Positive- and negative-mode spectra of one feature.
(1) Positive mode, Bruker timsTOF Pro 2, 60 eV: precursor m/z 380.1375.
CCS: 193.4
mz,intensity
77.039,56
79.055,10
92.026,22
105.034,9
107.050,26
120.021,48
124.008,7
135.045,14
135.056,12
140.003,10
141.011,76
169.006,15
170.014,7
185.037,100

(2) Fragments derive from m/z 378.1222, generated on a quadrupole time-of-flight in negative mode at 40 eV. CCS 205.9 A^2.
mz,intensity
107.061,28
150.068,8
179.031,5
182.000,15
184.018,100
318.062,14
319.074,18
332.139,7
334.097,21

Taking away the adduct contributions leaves 379.1302 from 380.1375 as [M+H]+, 379.1295 from 378.1222 as [M-H]-.
Formula: C18H22ClN3O4
Fragments: from the [M+H]+ precursor, 185.037 C9H10ClO2+, 169.006 C8H6ClO2+, 141.011 C7H6ClO+, 107.050 C7H7O+, 77.039 C6H5+
Smiles: COc1cc(CNC(=O)c2n[nH]c3c2CC(C)OC3C)cc(Cl)c1OC
